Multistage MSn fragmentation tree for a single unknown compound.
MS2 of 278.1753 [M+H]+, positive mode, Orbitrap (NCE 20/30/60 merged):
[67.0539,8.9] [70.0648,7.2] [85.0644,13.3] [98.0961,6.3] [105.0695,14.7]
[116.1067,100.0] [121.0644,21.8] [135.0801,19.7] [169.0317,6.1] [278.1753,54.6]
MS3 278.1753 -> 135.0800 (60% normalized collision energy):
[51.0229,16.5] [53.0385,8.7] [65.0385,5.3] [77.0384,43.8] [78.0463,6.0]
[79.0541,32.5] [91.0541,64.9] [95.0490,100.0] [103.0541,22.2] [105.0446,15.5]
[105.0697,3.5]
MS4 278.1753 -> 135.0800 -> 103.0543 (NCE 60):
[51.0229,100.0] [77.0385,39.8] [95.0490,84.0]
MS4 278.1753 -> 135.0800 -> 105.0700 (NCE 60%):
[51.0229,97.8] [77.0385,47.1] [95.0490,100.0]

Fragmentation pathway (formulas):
C16H24NO3+ -(C7H13NO2)-> C9H11O+ -(CH4O)-> C8H7+
C16H24NO3+ -(C7H13NO2)-> C9H11O+ -(CH2O)-> C8H9+
1. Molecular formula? C16H23NO3
2. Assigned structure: COc1cccc(CCC(=O)N(C)CC2CCCO2)c1
